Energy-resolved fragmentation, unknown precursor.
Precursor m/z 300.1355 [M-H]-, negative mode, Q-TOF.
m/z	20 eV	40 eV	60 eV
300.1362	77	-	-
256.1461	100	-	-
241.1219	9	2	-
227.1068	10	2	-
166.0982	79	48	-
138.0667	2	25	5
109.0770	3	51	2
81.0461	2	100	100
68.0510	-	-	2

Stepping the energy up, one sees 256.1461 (C15H18N3O-) lose its lead to 81.0461 (C4H5N2-).
Main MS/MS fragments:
256.1461 C15H18N3O-, 166.0982 C8H12N3O-, 138.0667 C6H8N3O-, 109.0770 C6H9N2-, 81.0461 C4H5N2-
What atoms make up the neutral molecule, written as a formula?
C16H19N3O3
Output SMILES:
CCn1nc(C)cc1C(=O)N(C)Cc1ccc(C(=O)O)cc1
Compound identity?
4-{[1-(1-ethyl-3-methyl-1H-pyrazol-5-yl)-N-methylformamido]methyl}benzoic acid
